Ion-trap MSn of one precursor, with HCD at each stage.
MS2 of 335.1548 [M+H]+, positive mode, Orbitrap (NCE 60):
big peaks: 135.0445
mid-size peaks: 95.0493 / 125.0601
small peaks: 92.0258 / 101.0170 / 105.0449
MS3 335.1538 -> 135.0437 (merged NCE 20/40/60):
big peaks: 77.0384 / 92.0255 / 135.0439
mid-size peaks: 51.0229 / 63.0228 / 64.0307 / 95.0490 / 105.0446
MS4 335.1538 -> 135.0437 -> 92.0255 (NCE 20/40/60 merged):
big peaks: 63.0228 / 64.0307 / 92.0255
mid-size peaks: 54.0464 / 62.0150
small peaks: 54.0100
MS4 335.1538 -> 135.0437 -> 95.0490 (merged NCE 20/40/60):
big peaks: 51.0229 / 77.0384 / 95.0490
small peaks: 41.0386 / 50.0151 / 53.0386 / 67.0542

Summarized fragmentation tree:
C16H23N4O2S+ -(C8H16N4S)-> C8H7O2+ -(C2H3O)-> C6H4O+
C16H23N4O2S+ -(C8H16N4S)-> C8H7O2+ -(C2O)-> C6H7O+
{"formula": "C16H22N4O2S", "smiles": "c1(CNC(=O)c2ccc(OC)cc2)nnc(SC)n1CCCC"}
